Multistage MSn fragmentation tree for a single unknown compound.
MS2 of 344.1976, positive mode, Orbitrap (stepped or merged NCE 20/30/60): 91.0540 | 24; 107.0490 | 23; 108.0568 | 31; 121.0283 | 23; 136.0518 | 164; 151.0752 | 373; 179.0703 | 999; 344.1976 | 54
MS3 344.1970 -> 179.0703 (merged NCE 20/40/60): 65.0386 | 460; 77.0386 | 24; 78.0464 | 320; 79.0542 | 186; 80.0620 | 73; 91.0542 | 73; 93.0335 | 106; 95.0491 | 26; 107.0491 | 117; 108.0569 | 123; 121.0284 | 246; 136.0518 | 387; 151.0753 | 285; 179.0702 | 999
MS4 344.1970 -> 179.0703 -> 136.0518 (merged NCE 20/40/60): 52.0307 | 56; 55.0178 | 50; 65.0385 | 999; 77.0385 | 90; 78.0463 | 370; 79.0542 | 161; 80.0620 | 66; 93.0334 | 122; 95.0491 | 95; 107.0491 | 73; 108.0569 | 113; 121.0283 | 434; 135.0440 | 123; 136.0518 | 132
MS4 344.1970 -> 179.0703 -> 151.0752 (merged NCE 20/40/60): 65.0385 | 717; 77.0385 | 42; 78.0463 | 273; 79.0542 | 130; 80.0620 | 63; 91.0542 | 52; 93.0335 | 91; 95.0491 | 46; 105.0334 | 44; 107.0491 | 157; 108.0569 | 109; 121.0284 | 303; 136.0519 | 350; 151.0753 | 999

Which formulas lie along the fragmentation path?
C19H26N3O3+ -(C9H15N3)-> C10H11O3+ -(C2H3O)-> C8H8O2+
C19H26N3O3+ -(C9H15N3)-> C10H11O3+ -(CO)-> C9H11O2+
Question: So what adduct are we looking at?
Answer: [M+H]+
Question: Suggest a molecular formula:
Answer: C19H25N3O3
Question: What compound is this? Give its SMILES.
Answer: COc1cc(C)c(C(=O)N2CCCC2c2c(C)n[nH]c2C)cc1OC
